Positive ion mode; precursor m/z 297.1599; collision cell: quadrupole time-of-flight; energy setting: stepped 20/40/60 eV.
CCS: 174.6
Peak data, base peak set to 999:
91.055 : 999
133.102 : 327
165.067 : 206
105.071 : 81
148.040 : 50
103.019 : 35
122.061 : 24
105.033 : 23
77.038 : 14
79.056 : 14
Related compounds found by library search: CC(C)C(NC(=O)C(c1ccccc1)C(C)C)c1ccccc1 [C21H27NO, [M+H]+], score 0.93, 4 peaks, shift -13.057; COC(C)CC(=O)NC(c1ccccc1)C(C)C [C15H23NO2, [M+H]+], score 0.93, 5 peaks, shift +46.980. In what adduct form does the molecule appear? [M+H]+. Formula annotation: C18H20N2O2. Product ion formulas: 165.067 C8H9N2O2+; 148.040 C8H6NO2+; 133.102 C10H13+; 103.019 C7H3O+; 91.055 C7H7+. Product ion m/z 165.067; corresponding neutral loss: C10H12. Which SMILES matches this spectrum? CC(C)C(NC(=O)c1ccc(C(N)=O)cc1)c1ccccc1. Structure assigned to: N1-(2-methyl-1-phenylpropyl)benzene-1,4-dicarboxamide.
